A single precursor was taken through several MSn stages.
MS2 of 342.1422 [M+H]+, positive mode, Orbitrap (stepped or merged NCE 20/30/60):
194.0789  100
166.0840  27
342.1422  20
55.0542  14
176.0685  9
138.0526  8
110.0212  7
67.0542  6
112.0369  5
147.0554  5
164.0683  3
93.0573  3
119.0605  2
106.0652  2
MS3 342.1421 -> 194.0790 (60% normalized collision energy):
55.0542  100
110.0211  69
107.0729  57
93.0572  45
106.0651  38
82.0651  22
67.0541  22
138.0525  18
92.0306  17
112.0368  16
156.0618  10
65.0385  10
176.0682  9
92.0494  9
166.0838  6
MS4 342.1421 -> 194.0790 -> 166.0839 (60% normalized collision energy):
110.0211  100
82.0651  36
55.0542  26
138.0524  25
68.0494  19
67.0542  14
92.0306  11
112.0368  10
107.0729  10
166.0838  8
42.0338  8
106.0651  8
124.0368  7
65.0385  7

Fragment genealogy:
C16H19F3N3O2+ -(C8H8N2O)-> C8H11F3NO+ -(CO)-> C7H11F3N+
Formula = C16H18F3N3O2
Smiles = N1(C(=O)C2CCN(CC(F)(F)F)CC2)CC(=O)Nc2ccccc21
